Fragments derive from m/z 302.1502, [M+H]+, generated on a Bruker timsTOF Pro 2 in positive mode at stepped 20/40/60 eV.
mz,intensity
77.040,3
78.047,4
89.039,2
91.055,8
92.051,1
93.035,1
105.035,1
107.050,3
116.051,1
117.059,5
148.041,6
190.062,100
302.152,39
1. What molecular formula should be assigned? C16H19N3O3
2. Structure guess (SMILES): COC1CCC(OC(=O)c2ccc(-n3ccnn3)cc2)CC1
